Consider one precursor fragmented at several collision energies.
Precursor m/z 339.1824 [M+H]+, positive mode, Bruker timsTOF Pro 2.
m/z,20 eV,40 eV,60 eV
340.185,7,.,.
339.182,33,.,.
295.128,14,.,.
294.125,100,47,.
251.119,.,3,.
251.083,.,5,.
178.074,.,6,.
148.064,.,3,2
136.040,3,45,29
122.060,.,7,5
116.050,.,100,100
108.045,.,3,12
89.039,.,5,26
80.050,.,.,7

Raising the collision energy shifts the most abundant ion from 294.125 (C17H16N3O2+) to 116.050 (C8H6N+).
1. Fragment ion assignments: 294.125 C17H16N3O2+, 136.040 C7H6NO2+, 116.050 C8H6N+, 108.045 C6H6NO+, 89.039 C7H5+
2. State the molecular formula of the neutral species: C19H22N4O2
3. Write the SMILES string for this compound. Cc1ccc(C(=O)N(CCN(C)C)Cc2cccc(C#N)c2)c(=O)[nH]1
